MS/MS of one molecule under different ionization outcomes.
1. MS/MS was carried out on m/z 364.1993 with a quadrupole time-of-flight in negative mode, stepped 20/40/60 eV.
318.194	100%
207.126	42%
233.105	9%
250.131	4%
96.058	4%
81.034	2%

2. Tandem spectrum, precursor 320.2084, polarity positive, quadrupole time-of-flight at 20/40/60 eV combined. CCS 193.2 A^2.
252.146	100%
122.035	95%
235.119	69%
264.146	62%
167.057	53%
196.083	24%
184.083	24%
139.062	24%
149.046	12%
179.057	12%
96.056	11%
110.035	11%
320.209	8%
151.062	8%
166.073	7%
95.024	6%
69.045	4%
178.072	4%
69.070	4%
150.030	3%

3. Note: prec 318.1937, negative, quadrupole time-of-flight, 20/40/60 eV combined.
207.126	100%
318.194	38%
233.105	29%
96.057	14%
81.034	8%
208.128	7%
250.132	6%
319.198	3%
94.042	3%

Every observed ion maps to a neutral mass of 319.2011 from 364.1993 as [M+HCOO]-, 319.2011 from 320.2084 as [M+H]+, 319.2010 from 318.1937 as [M-H]-.
Q: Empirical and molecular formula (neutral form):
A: C16H25N5O2
Q: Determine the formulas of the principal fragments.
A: from the [M+HCOO]- precursor, 318.194 C16H24N5O2-, 250.131 C11H16N5O2-, 233.105 C11H13N4O2-, 207.126 C10H15N4O-, 96.058 C4H6N3-
Q: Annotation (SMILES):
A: O=C(Cn1cc(NC(=O)NCC=C(C)C)cn1)NC1CCCC1
